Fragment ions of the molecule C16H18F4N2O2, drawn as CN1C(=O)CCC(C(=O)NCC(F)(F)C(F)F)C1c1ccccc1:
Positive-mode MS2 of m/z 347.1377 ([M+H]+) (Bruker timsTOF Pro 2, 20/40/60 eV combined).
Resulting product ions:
91.055	16
115.055	26
117.071	21
120.081	16
129.071	24
143.050	97
157.066	34
185.061	100	C12H9O2+
190.123	23
216.102	83	C13H14NO2+
316.096	18	C15H14F4NO2+
347.139	67	C16H19F4N2O2+
Collision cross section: 175.1
